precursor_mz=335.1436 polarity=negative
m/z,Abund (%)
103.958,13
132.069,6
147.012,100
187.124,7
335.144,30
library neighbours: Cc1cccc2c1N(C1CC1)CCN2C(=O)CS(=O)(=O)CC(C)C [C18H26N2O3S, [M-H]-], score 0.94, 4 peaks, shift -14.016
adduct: [M-H]-
candidate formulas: C17H24N2O3S (+0.3 ppm), C20H20F4 (+2.3 ppm), C19H22F2O3 (-8.4 ppm); 50 CHNOPSFCl formulas within 10 ppm
formula: C17H24N2O3S
smiles: S(=O)(=O)(CCC)CC(=O)N1CCN(CC2CC2)c2ccccc21
instrument: Bruker timsTOF Pro 2
collision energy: 20/40/60 eV combined
ccs: 184.1
